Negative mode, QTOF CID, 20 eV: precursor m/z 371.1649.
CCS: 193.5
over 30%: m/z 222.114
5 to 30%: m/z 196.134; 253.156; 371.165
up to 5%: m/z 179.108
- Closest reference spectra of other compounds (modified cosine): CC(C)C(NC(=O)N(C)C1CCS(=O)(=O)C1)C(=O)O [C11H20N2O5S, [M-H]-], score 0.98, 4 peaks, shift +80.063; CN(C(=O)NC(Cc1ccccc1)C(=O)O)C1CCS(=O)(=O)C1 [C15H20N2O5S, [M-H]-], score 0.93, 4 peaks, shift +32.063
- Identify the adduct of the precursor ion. [M-H]-
- Neutral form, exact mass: 372.1719
- Empirical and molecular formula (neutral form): C17H28N2O5S
- Structure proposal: CN(C(=O)NC(C(=O)O)C(C1CCC1)C1CCC1)C1CCS(=O)(=O)C1
